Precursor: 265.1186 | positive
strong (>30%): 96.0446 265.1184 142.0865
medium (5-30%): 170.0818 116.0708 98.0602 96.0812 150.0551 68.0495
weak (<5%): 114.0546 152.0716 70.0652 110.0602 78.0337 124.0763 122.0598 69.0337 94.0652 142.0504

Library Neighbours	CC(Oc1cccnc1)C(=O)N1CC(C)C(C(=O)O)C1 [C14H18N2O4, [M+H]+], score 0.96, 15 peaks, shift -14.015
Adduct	[M+H]+
Candidate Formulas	C13H22ClFS (-0.6 ppm), C13H16N2O4 (+1.2 ppm), C11H18F2N2OS (+2.0 ppm), C14H12N6 (-3.9 ppm), C16H15F3 (-4.8 ppm); 17 CHNOPSFCl formulas within 10 ppm
Formula	C13H16N2O4
Fragments	170.0818 C8H12NO3+; 142.0865 C7H12NO2+; 116.0708 C5H10NO2+; 98.0602 C5H8NO+; 96.0446 C5H6NO+
Diagnostic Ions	70.0652 = pyrrolinium (proline/pyrrolidine immonium)
Smiles	CC(Oc1cccnc1)C(=O)N1CCC(C(=O)O)C1
Instrument	Bruker timsTOF Pro 2
Collision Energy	20/40/60 eV combined
Ccs	156.2
